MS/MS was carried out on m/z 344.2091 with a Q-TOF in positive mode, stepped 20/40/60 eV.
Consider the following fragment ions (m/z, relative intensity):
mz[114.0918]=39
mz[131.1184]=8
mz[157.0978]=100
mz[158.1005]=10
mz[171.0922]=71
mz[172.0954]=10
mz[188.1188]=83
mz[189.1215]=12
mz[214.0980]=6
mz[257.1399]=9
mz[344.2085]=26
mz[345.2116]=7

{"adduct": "[M+H]+", "formula": "C18H25N5O2", "smiles": "O=C(NCCc1ccn(-c2ccccc2)n1)NCCN1CCOCC1"}
